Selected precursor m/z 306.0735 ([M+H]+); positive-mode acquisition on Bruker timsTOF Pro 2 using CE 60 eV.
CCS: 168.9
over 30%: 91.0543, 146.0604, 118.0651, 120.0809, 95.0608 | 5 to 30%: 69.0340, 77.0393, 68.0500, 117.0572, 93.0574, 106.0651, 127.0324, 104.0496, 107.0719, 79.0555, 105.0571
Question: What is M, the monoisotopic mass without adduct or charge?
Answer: 305.0657
Question: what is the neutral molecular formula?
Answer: C14H15N3OS2
Question: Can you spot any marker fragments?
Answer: 77.0393 = phenyl
Question: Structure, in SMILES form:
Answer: c1(N(C)C(=O)CSc2nnc(C3CC3)s2)ccccc1
Question: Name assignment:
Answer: 2-[(5-cyclopropyl-1,3,4-thiadiazol-2-yl)sulfanyl]-N-methyl-N-phenylacetamide
